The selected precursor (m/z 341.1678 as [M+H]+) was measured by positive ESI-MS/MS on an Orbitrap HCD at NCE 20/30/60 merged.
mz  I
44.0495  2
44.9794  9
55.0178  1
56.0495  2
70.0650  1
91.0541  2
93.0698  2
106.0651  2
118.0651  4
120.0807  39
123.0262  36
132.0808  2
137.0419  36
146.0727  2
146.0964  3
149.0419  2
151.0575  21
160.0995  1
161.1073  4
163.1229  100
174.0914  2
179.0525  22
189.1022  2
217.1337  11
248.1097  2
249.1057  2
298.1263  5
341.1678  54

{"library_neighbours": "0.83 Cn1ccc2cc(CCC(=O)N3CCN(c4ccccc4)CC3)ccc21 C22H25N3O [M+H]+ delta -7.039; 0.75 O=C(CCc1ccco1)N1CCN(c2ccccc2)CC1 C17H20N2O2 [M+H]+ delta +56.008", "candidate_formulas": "C10H22F2N8OS (0.0 ppm), C20H24N2OS (-1.2 ppm), C12H26ClFN6S (-2.1 ppm), C14H27Cl2FN4 (+2.5 ppm), C13H21FN8S (+3.3 ppm); 19 CHNOPSFCl formulas within 5 ppm", "formula": "C20H24N2OS", "fragments": "217.1337 C13H17N2O+, 179.0525 C10H11OS+, 163.1229 C10H15N2+, 151.0575 C9H11S+, 137.0419 C8H9S+, 123.0262 C7H7S+, 120.0807 C8H10N+, 44.9794 CHS+", "smiles": "Cc1ccc(SCCC(=O)N2CCN(c3ccccc3)CC2)cc1", "name": "3-(4-methylphenyl)sulfanyl-1-(4-phenylpiperazin-1-yl)propan-1-one"}
